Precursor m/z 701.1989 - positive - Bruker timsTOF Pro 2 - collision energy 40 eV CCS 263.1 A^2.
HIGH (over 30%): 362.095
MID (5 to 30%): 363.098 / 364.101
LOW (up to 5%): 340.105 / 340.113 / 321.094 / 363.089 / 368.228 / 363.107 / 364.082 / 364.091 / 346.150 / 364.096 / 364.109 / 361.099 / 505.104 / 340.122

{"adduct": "[2M+Na]+", "neutral_mass": "339.1041", "formula": "C18H17N3O2S"}
